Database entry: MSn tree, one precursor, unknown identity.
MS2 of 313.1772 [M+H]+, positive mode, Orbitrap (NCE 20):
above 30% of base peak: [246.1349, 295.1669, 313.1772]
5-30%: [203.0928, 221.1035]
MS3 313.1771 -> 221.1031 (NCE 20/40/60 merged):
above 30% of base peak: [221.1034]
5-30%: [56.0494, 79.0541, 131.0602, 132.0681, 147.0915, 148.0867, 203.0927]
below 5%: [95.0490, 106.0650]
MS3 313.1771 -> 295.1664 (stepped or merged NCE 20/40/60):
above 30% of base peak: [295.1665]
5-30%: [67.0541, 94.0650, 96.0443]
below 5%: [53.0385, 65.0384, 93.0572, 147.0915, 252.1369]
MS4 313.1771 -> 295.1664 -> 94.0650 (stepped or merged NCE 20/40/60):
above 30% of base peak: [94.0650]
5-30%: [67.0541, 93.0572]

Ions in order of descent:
C16H21N6O+ -(H2O)-> C16H19N6+ -(C10H11N5)-> C6H8N+
Formula	C16H20N6O
Smiles	Cc1nn(C)c(C)c1-c1cc(C(=O)NCCn2cccc2)[nH]n1
